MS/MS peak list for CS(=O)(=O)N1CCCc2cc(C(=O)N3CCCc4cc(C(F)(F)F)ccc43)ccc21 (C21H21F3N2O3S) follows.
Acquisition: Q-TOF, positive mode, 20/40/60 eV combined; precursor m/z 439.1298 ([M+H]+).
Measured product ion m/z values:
mz,intensity,formula
130.0655,5,C9H8N+
131.0734,100,C9H9N+
158.0606,7,C10H8NO+
159.0685,28,
200.0325,7,C9H5F3NO+
200.0689,4,C10H9F3N+
228.0634,8,C11H9F3NO+
238.0541,97,C11H12NO3S+
240.0514,7,
359.1362,5,C20H18F3N2O+
360.1441,11,
439.1305,99,C21H22F3N2O3S+
CCS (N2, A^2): 199.8
